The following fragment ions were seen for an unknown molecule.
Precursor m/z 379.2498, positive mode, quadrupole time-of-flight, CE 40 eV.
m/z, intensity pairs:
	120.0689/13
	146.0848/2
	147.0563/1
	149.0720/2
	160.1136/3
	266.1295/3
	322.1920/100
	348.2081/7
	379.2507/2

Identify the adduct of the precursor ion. [M+H]+. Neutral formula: C23H30N4O. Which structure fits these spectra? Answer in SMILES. CC(C)(C)c1ccc2c(c1)CCN2C(=O)c1ccnc(N2CCN(C)CC2)c1. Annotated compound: 5-tert-butyl-1-[2-(4-methylpiperazin-1-yl)pyridine-4-carbonyl]-2,3-dihydro-1H-indole.
